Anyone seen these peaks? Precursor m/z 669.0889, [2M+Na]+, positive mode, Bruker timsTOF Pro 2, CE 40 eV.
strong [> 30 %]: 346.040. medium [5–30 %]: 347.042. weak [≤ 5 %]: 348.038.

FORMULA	C14H14ClN3O2S
